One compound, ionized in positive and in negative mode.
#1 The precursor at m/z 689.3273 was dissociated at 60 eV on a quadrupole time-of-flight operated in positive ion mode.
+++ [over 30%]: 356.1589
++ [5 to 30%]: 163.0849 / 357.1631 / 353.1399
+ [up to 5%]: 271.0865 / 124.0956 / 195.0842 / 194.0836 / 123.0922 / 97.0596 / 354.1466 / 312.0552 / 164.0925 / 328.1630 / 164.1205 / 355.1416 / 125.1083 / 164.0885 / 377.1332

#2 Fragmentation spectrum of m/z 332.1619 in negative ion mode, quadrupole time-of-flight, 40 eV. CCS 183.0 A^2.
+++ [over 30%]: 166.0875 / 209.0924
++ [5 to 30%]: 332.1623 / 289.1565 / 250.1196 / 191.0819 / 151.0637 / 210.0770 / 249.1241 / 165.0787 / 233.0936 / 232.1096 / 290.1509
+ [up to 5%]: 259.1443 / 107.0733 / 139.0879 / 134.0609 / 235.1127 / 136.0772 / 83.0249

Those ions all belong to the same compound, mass 333.1690 from 689.3273 as [2M+Na]+, 333.1692 from 332.1619 as [M-H]-.
1. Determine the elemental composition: C17H23N3O4
2. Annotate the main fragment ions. from the [M-H]- precursor, 289.1565 C16H21N2O3-, 250.1196 C12H16N3O3-, 209.0924 C10H13N2O3-, 191.0819 C10H11N2O2-, 166.0875 C9H12NO2-
3. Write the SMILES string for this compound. CCc1[nH]c(C(=O)N2C3CCC2CC(=O)NC3)c(C)c1C(=O)OC
4. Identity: methyl 2-ethyl-4-methyl-5-{4-oxo-3,9-diazabicyclo[4.2.1]nonane-9-carbonyl}-1H-pyrrole-3-carboxylate
